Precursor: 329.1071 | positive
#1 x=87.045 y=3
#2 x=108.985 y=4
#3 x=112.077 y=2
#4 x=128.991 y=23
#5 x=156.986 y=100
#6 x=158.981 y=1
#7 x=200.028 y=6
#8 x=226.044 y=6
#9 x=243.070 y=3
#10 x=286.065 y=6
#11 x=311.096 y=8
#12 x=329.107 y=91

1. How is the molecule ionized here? [M+H]+
2. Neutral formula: C15H18ClFN2O3
3. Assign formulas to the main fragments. 311.096 C15H17ClFN2O2+; 286.065 C13H14ClFNO3+; 200.028 C9H8ClFNO+; 156.986 C7H3ClFO+; 128.991 C6H3ClF+
4. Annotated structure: O=C(O)CCCN1CCN(C(=O)c2ccc(Cl)cc2F)CC1
5. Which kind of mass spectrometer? Bruker timsTOF Pro 2
6. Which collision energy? stepped 20/40/60 eV
7. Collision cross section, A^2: 177.1
